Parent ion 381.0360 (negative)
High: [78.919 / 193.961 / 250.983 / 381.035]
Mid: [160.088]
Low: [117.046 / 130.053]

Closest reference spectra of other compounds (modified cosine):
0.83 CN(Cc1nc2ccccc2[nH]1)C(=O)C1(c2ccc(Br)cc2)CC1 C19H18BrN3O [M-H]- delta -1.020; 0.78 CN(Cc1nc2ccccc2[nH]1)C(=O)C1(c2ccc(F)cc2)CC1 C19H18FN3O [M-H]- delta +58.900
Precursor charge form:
[M-H]-
Neutral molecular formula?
C18H15BrN4O
Best-matching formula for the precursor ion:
C18H14BrN4O-
What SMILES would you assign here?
c12ccccc1[nH]c(CN(C)C(=O)c1cc3cc(Br)ccc3[nH]1)n2
What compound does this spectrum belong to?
N-[(1H-1,3-benzodiazol-2-yl)methyl]-5-bromo-N-methyl-1H-indole-2-carboxamide
Instrument:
Bruker timsTOF Pro 2
Collision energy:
stepped 20/40/60 eV
CCS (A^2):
181.8
